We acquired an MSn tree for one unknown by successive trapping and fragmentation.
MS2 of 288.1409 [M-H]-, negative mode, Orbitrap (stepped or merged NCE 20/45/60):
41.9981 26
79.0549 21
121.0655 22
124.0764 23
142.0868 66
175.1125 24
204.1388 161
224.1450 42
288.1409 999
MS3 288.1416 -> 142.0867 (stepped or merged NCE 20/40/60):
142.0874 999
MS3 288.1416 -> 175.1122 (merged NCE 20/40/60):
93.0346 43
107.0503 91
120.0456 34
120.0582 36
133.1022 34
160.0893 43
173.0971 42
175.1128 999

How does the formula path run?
C14H20F2NO3- -(C7H8F2O)-> C7H12NO2-
C14H20F2NO3- -(C2H5F2NO2)-> C12H15O-
FORMULA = C14H21F2NO3
SMILES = O=C(O)CC1CCN(C(=O)C2CCC(F)(F)CC2)CC1
NAME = 2-[1-(4,4-difluorocyclohexanecarbonyl)piperidin-4-yl]acetic acid
